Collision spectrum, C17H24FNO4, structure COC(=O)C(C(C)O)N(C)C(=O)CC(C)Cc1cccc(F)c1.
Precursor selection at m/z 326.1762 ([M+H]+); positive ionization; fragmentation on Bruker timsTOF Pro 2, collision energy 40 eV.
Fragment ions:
**s (above 30% of base peak)** 109.045 [C7H6F+]; 130.087 [C6H12NO2+]
**m (5-30%)** 88.076 [C4H10NO+]; 98.061 [C5H8NO+]; 146.053 [C10H7F+]; 148.097 [C6H14NO3+]; 161.077 [C11H10F+]; 179.087 [C11H12FO+]
Collision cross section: 172.8
